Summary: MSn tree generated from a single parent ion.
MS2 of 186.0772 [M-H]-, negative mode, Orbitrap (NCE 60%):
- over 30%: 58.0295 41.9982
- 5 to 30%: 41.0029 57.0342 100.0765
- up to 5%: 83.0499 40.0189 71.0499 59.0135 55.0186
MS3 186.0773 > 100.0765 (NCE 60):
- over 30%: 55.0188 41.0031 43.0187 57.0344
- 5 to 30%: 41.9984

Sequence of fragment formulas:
C8H12NO4- -(C3H2O3)-> C5H10NO-
Formula	C8H13NO4
Smiles	CC(=O)NC(C)C(=O)CCC(=O)O
Name	Alaremycin 2
